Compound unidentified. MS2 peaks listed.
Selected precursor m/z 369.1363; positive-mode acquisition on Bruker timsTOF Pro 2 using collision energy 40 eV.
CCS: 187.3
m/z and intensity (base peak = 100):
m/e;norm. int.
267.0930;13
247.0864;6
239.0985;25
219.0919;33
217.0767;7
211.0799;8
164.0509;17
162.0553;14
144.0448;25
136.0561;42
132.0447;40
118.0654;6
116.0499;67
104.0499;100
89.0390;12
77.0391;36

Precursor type [M+H]+; M(neutral) = 369.1363 - 1.0073 = 368.1290 Da.
With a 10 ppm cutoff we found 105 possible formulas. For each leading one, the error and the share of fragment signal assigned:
C12H17FN10OS -0.4 ppm, 100%
C10H19F2N8O3P +1.2 ppm, 100%
C19H17FN4O3 +1.5 ppm, 100%
Parsimony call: C19H17FN4O3 (+1.5 ppm, RDBE 13) beats C12H17FN10OS, which covers the fragments equally but needs more heteroatom kinds.
Candidate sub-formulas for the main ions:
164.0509 C9H7FNO+, loss of C10H11N3O2
162.0553 C9H8NO2+, loss of C10H10FN3O
136.0561 C8H7FN+, loss of C11H11N3O3
132.0447 C8H6NO+, loss of C11H12FN3O2
104.0499 C7H6N+, loss of C12H12FN3O3
77.0391 C6H5+, loss of C13H13FN4O3; phenyl
Result: ethyl 2-[N-(2-fluorophenyl)-1-(1-phenyl-1H-1,2,3-triazol-4-yl)formamido]acetate | C19H17FN4O3 | CCOC(=O)CN(C(=O)c1cn(-c2ccccc2)nn1)c1ccccc1F
